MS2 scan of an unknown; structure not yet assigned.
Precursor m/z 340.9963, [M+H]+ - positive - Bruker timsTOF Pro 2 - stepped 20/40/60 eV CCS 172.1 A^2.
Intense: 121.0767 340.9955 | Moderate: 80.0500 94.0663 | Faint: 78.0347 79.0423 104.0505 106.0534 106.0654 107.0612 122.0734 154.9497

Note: [M+H]+ assumed; M = 340.9963 - 1.0073 = 339.9890 Da.
Allowing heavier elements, C13H13BrN2O2S fits at +2.7 ppm (RDBE 8).
Product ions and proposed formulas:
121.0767 C7H9N2+, loss of C6H5BrO2S
94.0663 C6H8N+, loss of C7H6BrNO2S
80.0500 C5H6N+, loss of C8H8BrNO2S
The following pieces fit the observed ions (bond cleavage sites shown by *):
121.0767 *NC(C)c1ccncc1
94.0663 *C(*)c1ccncc1
80.0500 *c1ccncc1
Final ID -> CC(NS(=O)(=O)c1cccc(Br)c1)c1ccncc1 | C13H13BrN2O2S
